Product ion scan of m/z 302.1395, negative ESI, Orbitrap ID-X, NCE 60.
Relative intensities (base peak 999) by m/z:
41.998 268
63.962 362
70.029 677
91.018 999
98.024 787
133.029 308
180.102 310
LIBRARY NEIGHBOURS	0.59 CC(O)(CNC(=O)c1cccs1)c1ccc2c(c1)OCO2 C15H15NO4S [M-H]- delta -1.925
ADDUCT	[M-H]-
CANDIDATE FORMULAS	C15H23F2NOS (-0.2 ppm), C17H21NO4 (-0.9 ppm), C18H22FNS (+3.6 ppm), C14H22FNO5 (-4.7 ppm), C8H20F3N7S (+4.9 ppm); 15 CHNOPSFCl formulas within 5 ppm
FORMULA	C17H21NO4
PRECURSOR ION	C17H20NO4-
FRAGMENTS	98.024 C4H4NO2-, 70.029 C3H4NO-, 41.998 CNO-
GROUPS	amide, alcohol, benzene ring
NAME	N-(2-(benzo[d][1,3]dioxol-5-yl)-2-hydroxypropyl)cyclohex-3-enecarboxamide
SMILES	CC(O)(CNC(=O)C1CC=CCC1)c1ccc2c(c1)OCO2
